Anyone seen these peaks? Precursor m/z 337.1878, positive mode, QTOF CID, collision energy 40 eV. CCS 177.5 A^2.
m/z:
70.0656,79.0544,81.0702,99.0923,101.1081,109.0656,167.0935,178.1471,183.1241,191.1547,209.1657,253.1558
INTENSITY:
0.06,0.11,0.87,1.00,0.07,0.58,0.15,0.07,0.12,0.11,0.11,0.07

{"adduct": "[M+H]+", "formula": "C16H24N4O4", "precursor_ion": "C16H25N4O4+", "name": "1-{4-[(5-methyl-1,2,4-oxadiazol-3-yl)methyl]piperazine-1-carbonyl}cyclohexane-1-carboxylic acid", "smiles": "C1CCCCC1(C(=O)O)C(=O)N1CCN(Cc2noc(C)n2)CC1"}
